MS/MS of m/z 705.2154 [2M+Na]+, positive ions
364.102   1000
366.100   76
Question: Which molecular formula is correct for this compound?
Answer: C14H17F2N5OS
Question: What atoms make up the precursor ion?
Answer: C28H34F4N10NaO2S2+
Question: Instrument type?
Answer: Bruker timsTOF Pro 2
Question: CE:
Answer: stepped 20/40/60 eV
Question: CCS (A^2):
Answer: 253.8
